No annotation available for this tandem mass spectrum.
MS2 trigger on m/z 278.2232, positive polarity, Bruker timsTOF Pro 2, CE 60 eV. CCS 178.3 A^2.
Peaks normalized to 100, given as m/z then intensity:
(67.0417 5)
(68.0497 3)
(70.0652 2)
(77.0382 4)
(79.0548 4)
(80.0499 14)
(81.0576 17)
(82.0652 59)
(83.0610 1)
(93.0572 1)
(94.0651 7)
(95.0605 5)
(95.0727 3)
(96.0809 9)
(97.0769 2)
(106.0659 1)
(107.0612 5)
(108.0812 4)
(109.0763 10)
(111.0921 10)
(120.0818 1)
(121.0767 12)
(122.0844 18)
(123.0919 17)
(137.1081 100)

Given [M+H]+, one obtains M = 278.2232 - 1.0073 = 277.2159 Da.
Only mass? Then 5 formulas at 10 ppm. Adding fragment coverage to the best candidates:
C16H27N3O +1.8 ppm, 98%
C13H28FN3O2 -2.3 ppm, 2%
C14H32NO2P -4.1 ppm, 1%
C15H32ClNO -4.8 ppm, 0%
C9H24FN9 +7.4 ppm, 43%
C16H27N3O was retained as the molecular formula: +1.8 ppm, RDBE 5, best fragment agreement.
My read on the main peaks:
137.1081 C8H13N2+, loss of C8H15NO
123.0919 C7H11N2+, loss of C9H17NO
122.0844 C7H10N2+, loss of C9H18NO
121.0767 C7H9N2+, loss of C9H19NO
111.0921 C6H11N2+, loss of C10H17NO
109.0763 C6H9N2+, loss of C10H19NO
82.0652 C5H8N+, loss of C11H20N2O
81.0576 C5H7N+, loss of C11H21N2O
80.0499 C5H6N+, loss of C11H22N2O
Cleavage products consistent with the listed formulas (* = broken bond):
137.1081 *C(C)c1c(C)nn(C)c1C
111.0921 *c1c(C)nn(C)c1C
109.0763 *c1c(C)nn(C)c1C
The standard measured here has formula C16H27N3O and structure C(C)(C(=O)NCCC1CCCC1)c1c(C)nn(C)c1C.
